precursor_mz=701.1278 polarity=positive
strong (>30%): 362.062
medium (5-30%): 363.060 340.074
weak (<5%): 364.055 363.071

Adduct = [2M+Na]+
Formula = C14H12ClF2N5O
Precursor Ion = C28H24Cl2F4N10NaO2+
Instrument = Bruker timsTOF Pro 2
Collision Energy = 60 eV
Ccs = 252.9
